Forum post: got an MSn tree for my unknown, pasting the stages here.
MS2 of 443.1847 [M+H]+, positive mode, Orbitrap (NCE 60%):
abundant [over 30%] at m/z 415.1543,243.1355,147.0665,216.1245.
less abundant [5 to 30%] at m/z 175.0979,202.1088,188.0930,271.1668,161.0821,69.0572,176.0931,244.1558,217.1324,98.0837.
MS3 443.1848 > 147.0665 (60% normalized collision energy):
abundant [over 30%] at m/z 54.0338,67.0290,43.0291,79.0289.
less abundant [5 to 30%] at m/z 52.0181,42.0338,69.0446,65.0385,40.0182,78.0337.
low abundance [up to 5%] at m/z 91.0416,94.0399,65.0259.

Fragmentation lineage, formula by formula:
C21H27N6O3S+ -(C14H20N2O3S)-> C7H7N4+
Formula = C21H26N6O3S
Smiles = COc1ccccc1S(=O)(=O)N1CCCN(c2ccc3nnc(C4CCC4)n3n2)CC1
